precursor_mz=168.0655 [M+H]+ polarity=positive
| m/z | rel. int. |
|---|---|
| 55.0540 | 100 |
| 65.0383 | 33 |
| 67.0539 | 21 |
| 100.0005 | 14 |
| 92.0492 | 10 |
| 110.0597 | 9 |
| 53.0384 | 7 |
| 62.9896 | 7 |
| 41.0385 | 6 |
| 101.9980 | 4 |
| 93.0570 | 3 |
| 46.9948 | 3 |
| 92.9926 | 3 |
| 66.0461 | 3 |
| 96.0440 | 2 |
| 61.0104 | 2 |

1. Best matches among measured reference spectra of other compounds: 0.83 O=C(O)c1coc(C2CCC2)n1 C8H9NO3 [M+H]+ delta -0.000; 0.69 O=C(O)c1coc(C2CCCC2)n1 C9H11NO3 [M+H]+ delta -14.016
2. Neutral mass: 167.0582
3. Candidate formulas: C8H9NO3 (-0.1 ppm), C6H11F2NS (+1.2 ppm)
4. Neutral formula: C8H9NO3
5. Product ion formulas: 110.0597 C6H8NO+; 92.0492 C6H6N+; 55.0540 C4H7+
6. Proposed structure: O=C(O)c1coc(CC2CC2)n1
7. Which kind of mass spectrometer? Orbitrap ID-X
8. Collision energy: NCE 60%
